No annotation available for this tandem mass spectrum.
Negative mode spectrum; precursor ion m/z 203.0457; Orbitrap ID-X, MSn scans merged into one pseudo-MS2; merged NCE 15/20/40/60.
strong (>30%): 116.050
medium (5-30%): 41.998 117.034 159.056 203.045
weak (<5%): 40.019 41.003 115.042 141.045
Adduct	[M-H]-
Precursor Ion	C10H7N2O3-
Diagnostic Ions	41.998 = cyanate
Formula	C10H8N2O3
Rdbe	8
Groups	carboxylic acid, lactam, benzene ring
Smiles	O=C(O)C1=NNC(=O)C1c1ccccc1
